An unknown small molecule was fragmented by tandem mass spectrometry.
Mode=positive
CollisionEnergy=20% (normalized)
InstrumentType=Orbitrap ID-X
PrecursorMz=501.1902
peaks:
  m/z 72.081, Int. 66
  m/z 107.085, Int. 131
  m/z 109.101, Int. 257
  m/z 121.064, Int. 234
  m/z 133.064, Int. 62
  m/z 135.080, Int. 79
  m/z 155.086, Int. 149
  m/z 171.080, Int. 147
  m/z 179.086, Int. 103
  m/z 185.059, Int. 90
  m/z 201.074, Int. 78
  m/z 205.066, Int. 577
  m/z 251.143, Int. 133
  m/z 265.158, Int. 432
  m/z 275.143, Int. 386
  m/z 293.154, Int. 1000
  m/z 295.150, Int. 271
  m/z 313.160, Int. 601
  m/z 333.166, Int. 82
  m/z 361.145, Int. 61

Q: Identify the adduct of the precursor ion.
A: [M+H]+
Q: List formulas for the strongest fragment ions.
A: 313.160 C20H22FO2+, 205.066 C12H10FO2+, 171.080 C12H11O+, 121.064 C8H9O+, 109.101 C8H13+
Q: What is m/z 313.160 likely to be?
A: C20H22FO2+
Q: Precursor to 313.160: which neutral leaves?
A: C5H10F2O3S
Q: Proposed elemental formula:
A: C25H31F3O5S
Q: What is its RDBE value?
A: 9
Q: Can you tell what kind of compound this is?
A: Steroid esters
Q: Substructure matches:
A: ester, ketone, alcohol, thioether, steroid-type tetracycle
Q: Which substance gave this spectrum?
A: Fluticasone propionate
Q: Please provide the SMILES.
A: CCC(=O)OC1(C(=O)SCF)C(C)CC2C3CC(F)C4=CC(=O)C=CC4(C)C3(F)C(O)CC21C
